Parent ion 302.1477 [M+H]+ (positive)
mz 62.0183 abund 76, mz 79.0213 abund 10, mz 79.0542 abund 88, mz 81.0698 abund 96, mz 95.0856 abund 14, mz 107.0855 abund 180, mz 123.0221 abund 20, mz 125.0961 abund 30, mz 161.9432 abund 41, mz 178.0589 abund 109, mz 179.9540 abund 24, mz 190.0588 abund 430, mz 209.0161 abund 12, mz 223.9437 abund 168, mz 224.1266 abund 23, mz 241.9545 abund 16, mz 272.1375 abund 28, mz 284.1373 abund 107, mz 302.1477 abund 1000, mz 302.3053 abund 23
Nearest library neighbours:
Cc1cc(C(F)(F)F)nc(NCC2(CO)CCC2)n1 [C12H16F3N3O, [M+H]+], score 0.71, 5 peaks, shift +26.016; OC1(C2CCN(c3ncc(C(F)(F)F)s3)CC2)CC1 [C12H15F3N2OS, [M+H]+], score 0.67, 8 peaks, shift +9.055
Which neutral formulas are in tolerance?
C14H18F3N3O (+0.8 ppm), C16H22ClF2N (-1.5 ppm), C12H23N5S2 (+3.1 ppm); 15 CHNOPSFCl formulas within 5 ppm
Write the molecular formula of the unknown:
C14H18F3N3O
Key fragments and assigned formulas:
284.1373 C14H17F3N3+, 190.0588 C7H7F3N3+, 178.0589 C6H7F3N3+, 125.0961 C8H13O+, 107.0855 C8H11+, 81.0698 C6H9+, 79.0542 C6H7+
Elucidated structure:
Cc1cc(C(F)(F)F)nc(N2CCCC23CCOCC3)n1
Which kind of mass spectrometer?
Orbitrap ID-X
Which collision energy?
NCE 20%
